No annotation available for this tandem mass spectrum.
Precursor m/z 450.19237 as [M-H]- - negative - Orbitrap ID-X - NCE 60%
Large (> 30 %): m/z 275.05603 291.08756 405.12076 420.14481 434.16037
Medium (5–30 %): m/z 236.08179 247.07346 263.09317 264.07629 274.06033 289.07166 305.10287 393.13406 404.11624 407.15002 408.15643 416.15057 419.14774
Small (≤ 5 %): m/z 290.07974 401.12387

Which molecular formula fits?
C27H25N5O2
Does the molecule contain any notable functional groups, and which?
amide; methoxy; aniline nitrogen; nitrile; benzene ring; pyrimidine
SMILES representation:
COc1ccc2c(Nc3cc(NC(=O)c4cccc(C(C)(C)C#N)c4)ccc3C)ncnc2c1
